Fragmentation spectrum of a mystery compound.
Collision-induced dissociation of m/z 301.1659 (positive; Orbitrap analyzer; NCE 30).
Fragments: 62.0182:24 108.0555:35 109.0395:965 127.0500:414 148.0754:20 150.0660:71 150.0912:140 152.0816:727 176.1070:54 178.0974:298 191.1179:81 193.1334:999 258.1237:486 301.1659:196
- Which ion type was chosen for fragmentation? [M+H]+
- Neutral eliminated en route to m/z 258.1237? C2H5N
- Formula: C16H20N4O2
- Substructures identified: amide; methoxy; aniline nitrogen; benzene ring; piperazine; pyrazole
- Structure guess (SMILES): COc1cccc(N2CCN(C(=O)c3[nH]ncc3C)CC2)c1
